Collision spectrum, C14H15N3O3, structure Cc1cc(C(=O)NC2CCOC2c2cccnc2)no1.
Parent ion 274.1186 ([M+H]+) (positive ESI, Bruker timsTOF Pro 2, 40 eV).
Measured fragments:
mass/charge	RelativeIntensity [%]
191.0825	100
173.0720	71
161.0715	77
148.0763	81
130.0659	60
120.0814	88
110.0239	79
92.0496	78
Ion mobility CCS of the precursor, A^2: 165.5
